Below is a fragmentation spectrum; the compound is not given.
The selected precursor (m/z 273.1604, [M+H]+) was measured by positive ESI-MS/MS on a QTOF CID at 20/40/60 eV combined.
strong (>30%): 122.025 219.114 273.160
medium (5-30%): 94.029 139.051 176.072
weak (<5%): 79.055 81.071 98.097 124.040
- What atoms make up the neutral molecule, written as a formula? C16H20N2O2
- Please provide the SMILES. O=C(c1ccc(OCC2CC2)nc1)N1CC2CCC1C2
